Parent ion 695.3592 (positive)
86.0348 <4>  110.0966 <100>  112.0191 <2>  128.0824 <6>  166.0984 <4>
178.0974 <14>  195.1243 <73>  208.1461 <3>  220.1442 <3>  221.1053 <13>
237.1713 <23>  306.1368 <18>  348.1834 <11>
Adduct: [2M+H]+
Formula: C17H22FN5O2
Fragments: 237.1713 C12H21N4O+; 195.1243 C9H15N4O+; 110.0966 C7H12N+
Smiles: CC(C)n1c(C2C(C3CC3)CCN2C(=O)c2cc(F)c[nH]2)n[nH]c1=O
Instrument: Bruker timsTOF Pro 2
Collision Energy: 60 eV
Ccs: 293.2
